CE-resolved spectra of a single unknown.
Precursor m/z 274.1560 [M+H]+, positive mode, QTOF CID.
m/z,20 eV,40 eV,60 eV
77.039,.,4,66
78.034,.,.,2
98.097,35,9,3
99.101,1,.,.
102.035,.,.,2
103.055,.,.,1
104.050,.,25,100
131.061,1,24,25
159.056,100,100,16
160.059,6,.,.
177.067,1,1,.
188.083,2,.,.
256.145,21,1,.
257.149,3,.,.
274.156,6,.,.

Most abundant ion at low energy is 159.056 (C9H7N2O+); at high energy it is 104.050 (C7H6N+).
Fragments: 256.145 C15H18N3O+, 159.056 C9H7N2O+, 131.061 C8H7N2+, 104.050 C7H6N+, 98.097 C6H12N+, 77.039 C6H5+
Formula: C15H19N3O2
Smiles: C(=O)(c1cc(C)cc2c[nH]nc12)N1CCCC1(C)CO
